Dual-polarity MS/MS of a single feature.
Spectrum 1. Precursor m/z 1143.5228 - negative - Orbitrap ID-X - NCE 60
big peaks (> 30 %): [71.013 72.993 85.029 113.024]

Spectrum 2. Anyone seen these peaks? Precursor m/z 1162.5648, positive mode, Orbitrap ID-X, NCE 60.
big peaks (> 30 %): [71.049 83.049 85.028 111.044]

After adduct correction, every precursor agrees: 1144.5301 from 1143.5228 as [M-H]-, 1144.5310 from 1162.5648 as [M+NH4]+.
Q: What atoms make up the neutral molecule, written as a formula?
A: C55H84O25
Q: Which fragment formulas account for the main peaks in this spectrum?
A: from the [M-H]- precursor, 113.024 C5H5O3-; 85.029 C4H5O2-; 72.993 C2HO3-; 71.013 C3H3O2-
Q: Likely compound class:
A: Prenol lipids / Terpene glycosides
Q: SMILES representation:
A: CC(=O)OC1C(C)OC(OC(=O)C23CCC(C)(C)CC2C2=CCC4C5(C)CC(O)C(OC6OC(C(=O)O)C(O)C(O)C6O)C(C)(C(=O)O)C5CCC4(C)C2(C)CC3)C(OC2OC(C)C(O)C(O)C2O)C1OC1OCC(O)(CO)C1O
